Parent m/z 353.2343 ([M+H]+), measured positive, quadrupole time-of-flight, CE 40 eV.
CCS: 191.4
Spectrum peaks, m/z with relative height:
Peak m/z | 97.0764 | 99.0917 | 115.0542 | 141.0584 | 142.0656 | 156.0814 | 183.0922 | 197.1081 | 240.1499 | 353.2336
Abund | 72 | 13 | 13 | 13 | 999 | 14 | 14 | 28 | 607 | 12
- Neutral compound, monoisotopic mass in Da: 352.2263
- What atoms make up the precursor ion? C21H29N4O+
- Assign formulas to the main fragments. 240.1499 C15H18N3+; 142.0656 C10H8N+; 97.0764 C5H9N2+
- Assignment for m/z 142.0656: C10H8N+
- What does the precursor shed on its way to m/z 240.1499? C6H11NO
- Suggest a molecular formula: C21H28N4O
- Note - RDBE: 10
- Best-matching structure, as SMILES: O=C(CN1CCN(Cc2ccc3ncccc3c2)CC1)N1CCCCC1
